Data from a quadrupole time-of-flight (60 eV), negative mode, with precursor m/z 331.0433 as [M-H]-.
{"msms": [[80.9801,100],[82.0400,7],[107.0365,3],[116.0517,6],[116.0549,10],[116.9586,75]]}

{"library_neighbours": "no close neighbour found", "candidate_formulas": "C15H13ClN4OS (+2.2 ppm), C16H14ClN2O2P (+7.3 ppm), C10H7F3N6O4 (+7.5 ppm); 103 CHNOPSFCl formulas within 10 ppm", "formula": "C15H13ClN4OS", "fragments": "116.9586 C4H2ClS-, 116.0517 C8H6N-, 107.0365 C4H3N4-, 82.0400 C3H4N3-, 80.9801 C4HS-", "smiles": "c1cccc(C(NC(=O)c2ccc(Cl)s2)c2n[nH]c(C)n2)c1"}
